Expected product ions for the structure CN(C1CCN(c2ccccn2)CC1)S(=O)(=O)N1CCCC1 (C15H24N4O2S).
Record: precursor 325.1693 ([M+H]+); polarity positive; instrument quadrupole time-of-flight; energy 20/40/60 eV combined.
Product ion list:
#Product m/z  intensity
78.0351  0.13
107.0615  1.00
119.0613  0.03
132.0717  0.02
133.0769  0.20
145.0771  0.02
146.0843  0.02
159.0928  0.03
161.1083  0.96
254.0966  0.03
325.1697  0.58
Ion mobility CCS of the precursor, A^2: 170.4
